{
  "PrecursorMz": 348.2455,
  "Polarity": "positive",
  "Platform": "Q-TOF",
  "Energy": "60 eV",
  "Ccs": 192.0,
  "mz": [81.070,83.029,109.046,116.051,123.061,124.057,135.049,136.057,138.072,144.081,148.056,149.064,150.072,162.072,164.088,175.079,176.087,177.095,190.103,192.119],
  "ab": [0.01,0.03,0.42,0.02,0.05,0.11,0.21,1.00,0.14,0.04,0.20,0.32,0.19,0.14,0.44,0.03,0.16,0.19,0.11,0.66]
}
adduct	[M+H]+
candidate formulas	C20H30FN3O (+2.7 ppm), C10H28F3N9O (+3.8 ppm), C19H38ClNS (-9.0 ppm); 14 CHNOPSFCl formulas within 10 ppm
formula	C20H30FN3O
fragments	192.119 C12H15FN+, 164.088 C10H11FN+, 150.072 C9H9FN+, 149.064 C9H8FN+, 148.056 C9H7FN+, 136.057 C8H7FN+, 135.049 C8H6FN+, 109.046 C7H6F+
smiles	CC(=O)NC1CCC(NC2CCCN(c3ccc(F)cc3C)C2)CC1
name	N-(4-{[1-(4-fluoro-2-methylphenyl)piperidin-3-yl]amino}cyclohexyl)acetamide
